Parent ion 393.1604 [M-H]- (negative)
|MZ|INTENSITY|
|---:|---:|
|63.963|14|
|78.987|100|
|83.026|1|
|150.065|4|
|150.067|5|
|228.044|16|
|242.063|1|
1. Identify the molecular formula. C18H26N4O4S
2. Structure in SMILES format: CS(=O)(=O)N1CCc2c(ncn(CC(=O)NCCC3=CCCCC3)c2=O)C1
3. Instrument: Bruker timsTOF Pro 2
4. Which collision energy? 40 eV
5. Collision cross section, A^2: 192.5
